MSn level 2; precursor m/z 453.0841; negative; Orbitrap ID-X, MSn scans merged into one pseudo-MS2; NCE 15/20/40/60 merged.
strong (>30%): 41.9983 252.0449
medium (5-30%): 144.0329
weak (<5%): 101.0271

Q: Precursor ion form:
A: [M-H]-
Q: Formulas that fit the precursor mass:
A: C19H17F3N4O4S (-1.9 ppm), C12H17F2N8O7P (-2.7 ppm), C15H27ClF3N2O2PS2 (+4.8 ppm); 188 CHNOPSFCl formulas within 5 ppm
Q: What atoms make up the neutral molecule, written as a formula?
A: C19H17F3N4O4S
Q: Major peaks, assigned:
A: 252.0449 C10H10N3O3S-; 41.9983 CNO-
Q: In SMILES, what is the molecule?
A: C(F)(F)(F)c1ccc(CNC(=O)c2nnc(-c3ccc(S(=O)(=O)N(C)C)cc3)o2)cc1
Q: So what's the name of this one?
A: 5-[4-(DIMETHYLSULFAMOYL)PHENYL]-N-{[4-(TRIFLUOROMETHYL)PHENYL]METHYL}-1,3,4-OXADIAZOLE-2-CARBOXAMIDE
